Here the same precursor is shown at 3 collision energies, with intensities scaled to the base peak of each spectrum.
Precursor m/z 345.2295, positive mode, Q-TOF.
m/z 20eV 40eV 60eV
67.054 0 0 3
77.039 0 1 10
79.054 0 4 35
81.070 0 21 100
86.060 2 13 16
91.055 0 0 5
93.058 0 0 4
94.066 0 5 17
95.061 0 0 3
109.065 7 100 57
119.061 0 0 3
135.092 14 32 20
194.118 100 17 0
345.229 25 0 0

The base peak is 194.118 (C11H16NO2+) when the collision energy is low and 81.070 (C6H9+) when it is high.
Adduct: [M+H]+
Fragments: 194.118 C11H16NO2+; 135.092 C8H11N2+; 109.065 C7H9O+; 94.066 C6H8N+; 86.060 C4H8NO+; 81.070 C6H9+; 79.054 C6H7+; 77.039 C6H5+
Formula: C19H28N4O2
Smiles: Cn1nc(C2CC2)cc1CNC(=O)C1CCCCC1N1CCCC1=O
